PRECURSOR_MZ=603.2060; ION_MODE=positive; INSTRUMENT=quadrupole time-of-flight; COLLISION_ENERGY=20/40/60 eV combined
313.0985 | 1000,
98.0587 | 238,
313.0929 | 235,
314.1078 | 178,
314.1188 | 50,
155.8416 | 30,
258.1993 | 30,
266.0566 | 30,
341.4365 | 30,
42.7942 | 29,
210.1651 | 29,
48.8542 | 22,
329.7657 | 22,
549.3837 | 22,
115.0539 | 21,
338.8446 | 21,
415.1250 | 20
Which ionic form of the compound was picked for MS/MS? [2M+Na]+
Suggest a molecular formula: C15H18N2O2S
Annotated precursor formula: C30H36N4NaO4S2+
MS2 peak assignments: 98.0587 C3H9NNaO+
Best-matching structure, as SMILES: O=C(NCC1(O)CCSCC1)c1cc2ccccc2[nH]1
